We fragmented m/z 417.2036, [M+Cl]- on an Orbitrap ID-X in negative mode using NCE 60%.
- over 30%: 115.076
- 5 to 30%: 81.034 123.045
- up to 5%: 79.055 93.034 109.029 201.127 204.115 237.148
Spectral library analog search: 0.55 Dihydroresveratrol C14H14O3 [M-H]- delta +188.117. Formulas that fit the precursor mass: C18H26N10 (0.0 ppm), C15H35N4O5P (-0.8 ppm), C21H34O6 (-3.5 ppm); 19 CHNOPSFCl formulas within 5 ppm. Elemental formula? C21H34O6. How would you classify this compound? Naphthofurans. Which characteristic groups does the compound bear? ester; alcohol. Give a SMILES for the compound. C12(O)C(=CC(OC(=O)CCCCC)C3C(C)(C)CCC(O)C31C)COC2O.
